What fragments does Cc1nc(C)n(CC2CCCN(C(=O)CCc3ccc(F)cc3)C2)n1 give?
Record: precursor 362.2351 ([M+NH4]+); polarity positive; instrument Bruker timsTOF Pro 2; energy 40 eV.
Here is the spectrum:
s (over 30%):
70.0661 [C4H8N+] 135.0809 [C9H11O+]
m (5 to 30%):
105.0707 138.1286 [C9H16N+] 150.1280 168.1396
w (up to 5%):
79.0561 121.1025 344.2214
